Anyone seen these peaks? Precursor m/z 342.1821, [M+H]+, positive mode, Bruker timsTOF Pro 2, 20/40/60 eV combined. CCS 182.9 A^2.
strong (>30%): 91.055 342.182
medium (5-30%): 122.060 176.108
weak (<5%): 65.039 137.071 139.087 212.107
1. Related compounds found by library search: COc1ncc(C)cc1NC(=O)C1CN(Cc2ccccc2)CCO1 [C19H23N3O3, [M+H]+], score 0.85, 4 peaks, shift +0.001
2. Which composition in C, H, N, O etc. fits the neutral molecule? C19H23N3O3
3. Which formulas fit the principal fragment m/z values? 176.108 C11H14NO+, 139.087 C7H11N2O+, 122.060 C7H8NO+, 91.055 C7H7+
4. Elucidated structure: COc1cccc(CNC(=O)C2CN(Cc3ccccc3)CCO2)n1
